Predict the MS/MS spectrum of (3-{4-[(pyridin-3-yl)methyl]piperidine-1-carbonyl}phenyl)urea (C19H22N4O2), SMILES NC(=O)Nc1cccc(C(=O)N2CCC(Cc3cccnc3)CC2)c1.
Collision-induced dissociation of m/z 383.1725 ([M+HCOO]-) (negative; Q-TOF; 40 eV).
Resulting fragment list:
               mass  Relative intensity          annotation
===========================================================
            92.0504                  37              C6H6N-
           135.0557                  94            C7H7N2O-
           144.0819                  31            C10H10N-
           146.0972                 312            C10H12N-
           147.0555                  22            C8H7N2O-
           292.1459                 103          C18H18N3O-
           294.1625                 999          C18H20N3O-
Ion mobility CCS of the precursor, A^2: 193.2
